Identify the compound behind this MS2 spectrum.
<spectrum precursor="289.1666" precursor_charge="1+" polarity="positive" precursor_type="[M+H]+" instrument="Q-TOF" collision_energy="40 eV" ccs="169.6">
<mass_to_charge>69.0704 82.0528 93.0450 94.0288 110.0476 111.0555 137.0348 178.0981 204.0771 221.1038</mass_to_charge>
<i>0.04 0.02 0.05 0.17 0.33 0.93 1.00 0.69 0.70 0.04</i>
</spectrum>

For [M+H]+ the neutral molecule weighs 289.1666 - 1.0073 = 288.1593.
The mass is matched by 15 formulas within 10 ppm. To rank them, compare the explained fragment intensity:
C15H20N4O2 +2.4 ppm, 100%
C10H21ClN8 +5.4 ppm, 100%
C8H17FN10O +7.8 ppm, 100%
Fragment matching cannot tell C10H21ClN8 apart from C15H20N4O2; the correct formula is C15H20N4O2 (+2.4 ppm, RDBE 8).
With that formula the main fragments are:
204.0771 C10H10N3O2+, loss of C5H11N
178.0981 C9H12N3O+, loss of C6H9NO
137.0348 C6H5N2O2+, loss of C9H16N2
111.0555 C5H7N2O+, loss of C10H14N2O
110.0476 C5H6N2O+, loss of C10H15N2O
Candidate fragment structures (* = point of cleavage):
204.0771 *C(=O)Nc1ncccc1OCCCC#N
178.0981 *Nc1ncccc1OCCCC#N
137.0348 *Oc1cccnc1NC(*)=O
111.0555 *NC(=O)NC1(*)CCC1
Taken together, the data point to 1-[3-(3-cyanopropoxy)pyridin-2-yl]-3-(1-methylcyclobutyl)urea (C15H20N4O2; CC1(NC(=O)Nc2ncccc2OCCCC#N)CCC1).
